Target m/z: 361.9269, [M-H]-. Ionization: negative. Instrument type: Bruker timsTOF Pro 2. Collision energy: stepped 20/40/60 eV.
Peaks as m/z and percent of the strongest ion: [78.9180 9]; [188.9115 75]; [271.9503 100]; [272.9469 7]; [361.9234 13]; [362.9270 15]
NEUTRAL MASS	362.9332
PRECURSOR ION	C12H10BrClNO3S-
FRAGMENTS	271.9503 C10H8BrClNO-; 188.9115 C6H3BrCl-; 78.9180 Br-
DIAGNOSTIC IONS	78.9180 = bromide
FORMULA	C12H11BrClNO3S
RDBE	7
GROUPS	carboxylic acid, amide, thioether, benzene ring, aryl chloride, aryl bromide
SMILES	O=C(NC1(C(=O)O)CCSC1)c1ccc(Br)cc1Cl
NAME	3-(4-bromo-2-chlorobenzamido)thiolane-3-carboxylic acid
